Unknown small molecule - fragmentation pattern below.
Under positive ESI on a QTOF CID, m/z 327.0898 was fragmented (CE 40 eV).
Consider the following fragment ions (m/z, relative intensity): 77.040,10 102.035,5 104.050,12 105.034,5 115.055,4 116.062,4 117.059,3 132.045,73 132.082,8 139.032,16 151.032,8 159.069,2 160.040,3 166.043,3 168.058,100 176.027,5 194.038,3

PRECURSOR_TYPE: [M+H]+. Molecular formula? C18H15ClN2O2. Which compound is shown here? 2-(1,2-benzoxazol-3-yl)-1-(5-chloro-1,2,3,4-tetrahydroisoquinolin-2-yl)ethan-1-one. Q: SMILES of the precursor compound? O=C(Cc1noc2ccccc12)N1CCc2c(Cl)cccc2C1.
